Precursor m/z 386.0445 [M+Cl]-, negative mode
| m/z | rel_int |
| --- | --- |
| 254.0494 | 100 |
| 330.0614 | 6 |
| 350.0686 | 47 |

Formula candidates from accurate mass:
C14H16F3NO4S (-0.3 ppm), C15H17F4NS2 (+3.5 ppm), C15H12F3N5S (-4.1 ppm); 52 CHNOPSFCl formulas within 5 ppm
Write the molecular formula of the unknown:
C14H16F3NO4S
What's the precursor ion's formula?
C14H16ClF3NO4S-
Key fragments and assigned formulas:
350.0686 C14H15F3NO4S-, 330.0614 C14H14F2NO4S-, 254.0494 C11H12NO4S-
Structure, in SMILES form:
COC(CNS(=O)(=O)CCC(F)(F)F)c1cc2ccccc2o1
Q: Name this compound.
N-[2-(1-benzofuran-2-yl)-2-methoxyethyl]-3,3,3-trifluoropropane-1-sulfonamide
Instrument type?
Orbitrap ID-X
CE:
NCE 20%
